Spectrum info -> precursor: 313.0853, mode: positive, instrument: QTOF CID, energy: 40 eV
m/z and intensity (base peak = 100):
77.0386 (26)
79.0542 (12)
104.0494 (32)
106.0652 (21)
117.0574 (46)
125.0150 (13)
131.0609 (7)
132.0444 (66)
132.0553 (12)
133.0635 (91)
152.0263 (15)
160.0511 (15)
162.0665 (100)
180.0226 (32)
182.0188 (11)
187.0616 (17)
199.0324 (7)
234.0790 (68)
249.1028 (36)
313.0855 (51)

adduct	[M+H]+
neutral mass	312.0778
precursor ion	C16H14ClN4O+
fragments	187.0616 C9H7N4O+, 180.0226 C9H7ClNO+, 162.0665 C8H8N3O+, 160.0511 C8H6N3O+, 132.0444 C8H6NO+, 117.0574 C8H7N+, 104.0494 C7H6N+, 77.0386 C6H5+
diagnostic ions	125.0150 = chlorobenzyl; 77.0386 = phenyl
formula	C16H13ClN4O
rdbe	12
groups	amide; benzene ring; aryl chloride
smiles	Cn1nnc2cc(C(=O)N3Cc4cccc(Cl)c4C3)ccc21
